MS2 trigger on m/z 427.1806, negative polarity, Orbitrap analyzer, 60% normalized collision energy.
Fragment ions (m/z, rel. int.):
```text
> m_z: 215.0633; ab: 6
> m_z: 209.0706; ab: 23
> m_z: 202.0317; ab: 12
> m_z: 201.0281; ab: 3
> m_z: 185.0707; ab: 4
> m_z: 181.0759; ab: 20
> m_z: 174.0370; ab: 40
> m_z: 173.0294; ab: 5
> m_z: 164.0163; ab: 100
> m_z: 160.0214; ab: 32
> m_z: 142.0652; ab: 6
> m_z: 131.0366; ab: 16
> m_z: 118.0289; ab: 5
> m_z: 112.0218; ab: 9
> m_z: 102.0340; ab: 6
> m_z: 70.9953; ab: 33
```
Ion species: [M-H]-
Elemental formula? C22H28N4O3S
Annotated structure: CCN(CC)CCCN1C(=O)C(O)=C(C(=O)c2sc(C)nc2C)C1c1ccncc1
